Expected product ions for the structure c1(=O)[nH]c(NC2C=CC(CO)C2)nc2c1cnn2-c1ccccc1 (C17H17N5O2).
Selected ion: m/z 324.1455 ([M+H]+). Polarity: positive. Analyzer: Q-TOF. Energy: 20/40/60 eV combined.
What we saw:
m/z	height	annotation
324.1456	69.4	C17H18N5O2+
228.0882	100.0	C11H10N5O+
211.0618	16.6	C11H7N4O+
186.0665	27.0
185.0820	2.6	C10H9N4+
183.0672	3.5	C10H7N4+
169.0408	4.8
168.0560	2.1
158.0720	17.0
156.0562	6.0
144.0527	5.0
143.0608	3.3
141.0452	3.1
131.0611	9.5
129.0455	5.8
119.0612	4.6
116.0502	2.9
79.0545	19.8	C6H7+
77.0388	16.5	C6H5+
